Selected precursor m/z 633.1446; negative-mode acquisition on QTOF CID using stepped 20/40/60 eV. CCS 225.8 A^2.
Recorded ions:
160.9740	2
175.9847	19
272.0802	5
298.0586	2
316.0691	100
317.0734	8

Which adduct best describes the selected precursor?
[2M-H]-
Formula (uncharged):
C13H19NO4S2
Compound:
3-{1-[(3-methylthiophen-2-yl)sulfonyl]piperidin-4-yl}propanoic acid
Deduced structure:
C1(CCC(=O)O)CCN(S(=O)(=O)c2sccc2C)CC1
